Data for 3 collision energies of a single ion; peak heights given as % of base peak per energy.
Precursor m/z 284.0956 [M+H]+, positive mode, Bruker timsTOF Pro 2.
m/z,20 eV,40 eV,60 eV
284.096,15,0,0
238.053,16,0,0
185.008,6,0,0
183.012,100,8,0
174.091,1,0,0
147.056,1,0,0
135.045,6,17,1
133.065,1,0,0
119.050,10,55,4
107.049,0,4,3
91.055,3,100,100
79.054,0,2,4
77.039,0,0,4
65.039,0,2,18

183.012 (C8H7O3S+) rules the low-energy spectrum, and 91.055 (C7H7+) rules the high-energy one.
Fragments: 238.053 C11H12NO3S+, 183.012 C8H7O3S+, 119.050 C8H7O+, 91.055 C7H7+, 65.039 C5H5+
Formula: C13H17NO4S
Smiles: c12c(cccc1S(=O)(=O)N1CC(OCC)C1)CCO2
